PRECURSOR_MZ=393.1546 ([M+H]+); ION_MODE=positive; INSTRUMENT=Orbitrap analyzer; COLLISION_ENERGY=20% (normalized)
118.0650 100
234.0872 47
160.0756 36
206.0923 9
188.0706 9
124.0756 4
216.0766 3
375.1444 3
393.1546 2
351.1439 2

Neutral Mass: 392.1485
Candidate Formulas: C11H26F2N6O3S2 (-0.7 ppm), C13H24N6O6S (-1.2 ppm), C9H20F4N10OS (-1.3 ppm), C21H20N4O4 (-2.9 ppm), C14H25F4N2O4P (-3.8 ppm); 70 CHNOPSFCl formulas within 5 ppm
Formula: C21H20N4O4
Smiles: N1(C(C)=O)c2ccccc2CC1c1nc(CC(=O)Nc2ccccc2OC)no1
